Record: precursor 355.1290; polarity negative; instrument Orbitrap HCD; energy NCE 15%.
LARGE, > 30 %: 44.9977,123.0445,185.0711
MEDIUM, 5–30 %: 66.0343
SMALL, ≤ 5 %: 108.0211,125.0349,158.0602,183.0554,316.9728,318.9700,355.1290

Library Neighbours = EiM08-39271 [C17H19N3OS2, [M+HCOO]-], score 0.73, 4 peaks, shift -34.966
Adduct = [M+HCOO]-
Formula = C18H18N2O3
Precursor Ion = C19H19N2O5-
Groups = methoxy; urea; benzene ring; alkyne
Smiles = c1ccccc1NC(=O)NCC#CCOc1ccccc1OC
